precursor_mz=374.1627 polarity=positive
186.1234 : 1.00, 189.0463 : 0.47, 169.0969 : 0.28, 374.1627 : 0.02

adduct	[M+H]+
formula	C20H24ClN3O2
smiles	CNC(=O)C1CCCN(C(=O)NC(C)c2ccc(Cl)c3ccccc23)C1
instrument	Orbitrap ID-X
collision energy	NCE 15
